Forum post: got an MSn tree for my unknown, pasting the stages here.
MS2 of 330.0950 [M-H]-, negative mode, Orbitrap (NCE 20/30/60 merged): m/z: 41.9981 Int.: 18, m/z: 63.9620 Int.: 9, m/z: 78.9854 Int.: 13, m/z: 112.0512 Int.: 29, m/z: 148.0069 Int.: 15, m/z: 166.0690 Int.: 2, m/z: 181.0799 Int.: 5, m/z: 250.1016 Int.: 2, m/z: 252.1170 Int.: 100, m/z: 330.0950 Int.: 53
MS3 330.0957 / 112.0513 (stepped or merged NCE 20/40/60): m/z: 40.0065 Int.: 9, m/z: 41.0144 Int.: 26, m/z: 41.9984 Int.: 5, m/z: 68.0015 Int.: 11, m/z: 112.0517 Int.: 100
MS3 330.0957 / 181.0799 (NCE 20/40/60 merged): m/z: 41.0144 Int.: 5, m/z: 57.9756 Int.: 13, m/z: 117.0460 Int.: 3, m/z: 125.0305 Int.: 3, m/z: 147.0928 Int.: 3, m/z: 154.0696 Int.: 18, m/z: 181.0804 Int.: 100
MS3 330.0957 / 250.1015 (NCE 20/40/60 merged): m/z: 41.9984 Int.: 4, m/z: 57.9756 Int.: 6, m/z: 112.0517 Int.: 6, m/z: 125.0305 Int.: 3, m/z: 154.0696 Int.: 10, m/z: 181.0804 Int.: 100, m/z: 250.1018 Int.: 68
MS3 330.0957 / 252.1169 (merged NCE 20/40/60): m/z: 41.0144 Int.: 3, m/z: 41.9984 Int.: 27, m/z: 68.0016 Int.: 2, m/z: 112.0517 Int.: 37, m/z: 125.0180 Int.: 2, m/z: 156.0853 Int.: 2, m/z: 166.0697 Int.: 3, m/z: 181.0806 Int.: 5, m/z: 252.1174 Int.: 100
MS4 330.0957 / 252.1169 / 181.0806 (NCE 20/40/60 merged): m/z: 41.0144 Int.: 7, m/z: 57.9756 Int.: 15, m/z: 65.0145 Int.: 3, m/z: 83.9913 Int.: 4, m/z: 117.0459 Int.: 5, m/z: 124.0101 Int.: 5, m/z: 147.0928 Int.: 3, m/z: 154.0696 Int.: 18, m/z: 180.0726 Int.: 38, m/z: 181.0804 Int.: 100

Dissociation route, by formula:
C13H20N3O3S2-, minus C4H7NO3S gives C9H13N2S-
C13H20N3O3S2-, minus CH4O2S gives C12H16N3OS-
C13H20N3O3S2-, minus CH2O2S gives C12H18N3OS-, minus C3H5NO gives C9H13N2S-
Which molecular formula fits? C13H21N3O3S2
Best-matching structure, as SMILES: CCC1CCc2nc(NC(=O)CN(C)S(C)(=O)=O)sc2C1
